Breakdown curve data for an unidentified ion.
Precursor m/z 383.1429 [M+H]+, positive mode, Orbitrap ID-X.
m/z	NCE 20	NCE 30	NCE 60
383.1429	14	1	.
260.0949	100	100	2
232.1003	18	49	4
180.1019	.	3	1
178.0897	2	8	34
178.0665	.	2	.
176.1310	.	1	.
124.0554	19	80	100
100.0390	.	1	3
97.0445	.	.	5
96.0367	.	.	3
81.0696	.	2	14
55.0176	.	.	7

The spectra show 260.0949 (C11H18NO4S+) as the strongest signal at low energy, with 124.0554 (C7H7FN+) taking its place at high energy.
FRAGMENTS	260.0949 C11H18NO4S+, 232.1003 C10H18NO3S+, 178.0897 C7H16NO2S+, 124.0554 C7H7FN+, 81.0696 C6H9+
FORMULA	C18H23FN2O4S
SMILES	CS(=O)(=O)CC1CCCN(C(=O)C2CC(=O)N(c3cccc(F)c3)C2)C1
